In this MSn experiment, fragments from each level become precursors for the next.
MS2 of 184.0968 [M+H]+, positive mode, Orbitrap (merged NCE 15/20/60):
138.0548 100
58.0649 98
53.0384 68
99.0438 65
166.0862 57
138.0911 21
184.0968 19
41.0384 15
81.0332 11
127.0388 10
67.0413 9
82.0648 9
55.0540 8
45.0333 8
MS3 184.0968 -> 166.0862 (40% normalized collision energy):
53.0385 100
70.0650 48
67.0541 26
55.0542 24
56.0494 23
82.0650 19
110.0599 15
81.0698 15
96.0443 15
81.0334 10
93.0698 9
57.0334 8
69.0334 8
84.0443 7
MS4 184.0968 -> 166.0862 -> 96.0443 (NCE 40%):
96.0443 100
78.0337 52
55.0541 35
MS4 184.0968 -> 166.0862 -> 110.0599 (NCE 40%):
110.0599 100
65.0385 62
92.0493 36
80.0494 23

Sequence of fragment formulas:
C9H14NO3+ -(H2O)-> C9H12NO2+ -(C4H6O)-> C5H6NO+
C9H14NO3+ -(H2O)-> C9H12NO2+ -(C3H4O)-> C6H8NO+
What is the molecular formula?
C9H13NO3
Which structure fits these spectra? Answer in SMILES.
O=C(O)C1(C(=O)NC2CC2)CCC1
